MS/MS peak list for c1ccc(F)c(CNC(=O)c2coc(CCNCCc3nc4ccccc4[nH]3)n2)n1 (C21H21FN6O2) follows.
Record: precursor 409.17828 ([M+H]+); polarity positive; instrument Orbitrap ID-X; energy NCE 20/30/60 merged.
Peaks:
high (over 30%): 128.05047	133.07588	145.07595	162.10247	174.10265	248.08298
mid (5 to 30%): 140.03421	177.04605	230.07269	277.10956	409.17807
low (up to 5%): 92.04925	110.03992	169.06100	236.08314
